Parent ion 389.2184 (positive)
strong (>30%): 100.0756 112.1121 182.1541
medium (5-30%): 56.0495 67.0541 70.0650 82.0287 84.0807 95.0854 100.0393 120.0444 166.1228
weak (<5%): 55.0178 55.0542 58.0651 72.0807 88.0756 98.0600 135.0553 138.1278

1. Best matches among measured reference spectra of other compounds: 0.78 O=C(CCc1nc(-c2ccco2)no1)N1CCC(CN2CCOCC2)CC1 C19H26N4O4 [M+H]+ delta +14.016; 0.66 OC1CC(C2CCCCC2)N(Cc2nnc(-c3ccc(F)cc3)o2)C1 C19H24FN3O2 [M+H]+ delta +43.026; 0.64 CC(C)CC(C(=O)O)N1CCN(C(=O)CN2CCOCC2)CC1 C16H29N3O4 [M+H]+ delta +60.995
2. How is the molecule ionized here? [M+H]+
3. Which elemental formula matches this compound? C20H28N4O4
4. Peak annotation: 182.1541 C11H20NO+; 112.1121 C7H14N+; 100.0756 C5H10NO+; 95.0854 C7H11+; 82.0287 C4H4NO+; 70.0650 C4H8N+; 67.0541 C5H7+; 56.0495 C3H6N+
5. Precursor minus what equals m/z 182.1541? C9H9N3O3
6. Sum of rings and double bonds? 9
7. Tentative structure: O=C(CCc1nc(-c2ccco2)no1)N1CCC(CCN2CCOCC2)CC1
8. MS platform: Orbitrap ID-X
9. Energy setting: NCE 60%
